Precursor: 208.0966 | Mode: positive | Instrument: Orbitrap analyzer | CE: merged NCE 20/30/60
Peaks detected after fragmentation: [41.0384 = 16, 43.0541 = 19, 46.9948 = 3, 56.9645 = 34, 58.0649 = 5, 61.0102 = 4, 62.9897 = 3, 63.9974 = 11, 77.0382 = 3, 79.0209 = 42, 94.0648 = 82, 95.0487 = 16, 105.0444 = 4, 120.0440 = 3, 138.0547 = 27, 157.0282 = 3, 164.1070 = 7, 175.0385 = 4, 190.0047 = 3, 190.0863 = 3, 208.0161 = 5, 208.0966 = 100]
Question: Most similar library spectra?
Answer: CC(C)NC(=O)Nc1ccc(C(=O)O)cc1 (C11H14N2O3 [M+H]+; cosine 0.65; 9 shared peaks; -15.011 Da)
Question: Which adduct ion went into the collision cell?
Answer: [M+H]+
Question: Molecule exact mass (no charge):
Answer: 207.0895
Question: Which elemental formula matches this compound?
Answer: C11H13NO3
Question: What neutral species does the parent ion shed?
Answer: CO2 (carbon dioxide) to 164.1070
Question: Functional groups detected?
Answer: carboxylic acid, amide, benzene ring
Question: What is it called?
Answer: 4-(isobutyrylamino)benzoic acid
Question: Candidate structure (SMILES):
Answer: CC(C)C(=O)Nc1ccc(C(=O)O)cc1
